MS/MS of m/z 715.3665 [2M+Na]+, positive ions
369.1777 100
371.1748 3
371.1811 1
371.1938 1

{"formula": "C19H26N2O4", "rdbe": "8", "instrument": "Bruker timsTOF Pro 2", "collision_energy": "20 eV", "ccs": "266.2"}
